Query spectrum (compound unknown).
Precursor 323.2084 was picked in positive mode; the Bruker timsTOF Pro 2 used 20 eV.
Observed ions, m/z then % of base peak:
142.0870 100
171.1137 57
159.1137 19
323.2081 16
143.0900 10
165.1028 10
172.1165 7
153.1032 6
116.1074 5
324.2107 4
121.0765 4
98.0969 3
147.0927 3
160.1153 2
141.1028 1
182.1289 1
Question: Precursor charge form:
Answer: [M+H]+
Question: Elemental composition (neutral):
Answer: C16H26N4O3
Question: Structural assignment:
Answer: CC(O)C1CCCN1C(=O)NCC1CCCOC1c1cn[nH]c1
